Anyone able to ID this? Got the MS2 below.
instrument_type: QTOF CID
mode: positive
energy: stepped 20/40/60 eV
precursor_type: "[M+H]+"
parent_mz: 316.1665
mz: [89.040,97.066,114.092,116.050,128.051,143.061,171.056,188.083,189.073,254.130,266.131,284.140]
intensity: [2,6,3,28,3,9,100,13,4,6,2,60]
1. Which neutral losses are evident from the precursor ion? CH4O (methanol) to 284.140
2. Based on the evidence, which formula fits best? C17H21N3O3
3. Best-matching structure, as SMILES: C(=O)(NCC1(OC)CCOCC1)c1c[nH]c(-c2ccccc2)n1
